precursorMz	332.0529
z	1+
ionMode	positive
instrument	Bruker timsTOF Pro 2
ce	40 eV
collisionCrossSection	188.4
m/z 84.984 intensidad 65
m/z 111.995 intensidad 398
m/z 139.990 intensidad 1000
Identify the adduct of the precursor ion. [M+H]+. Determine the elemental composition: C12H9ClF3N5O. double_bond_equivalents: 9. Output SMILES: O=C(c1ccncc1Cl)N1CCn2c(nnc2C(F)(F)F)C1.
